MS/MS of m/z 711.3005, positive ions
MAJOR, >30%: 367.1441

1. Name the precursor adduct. [2M+Na]+
2. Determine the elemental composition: C19H24N2O2S
3. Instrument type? Bruker timsTOF Pro 2
4. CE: 40 eV
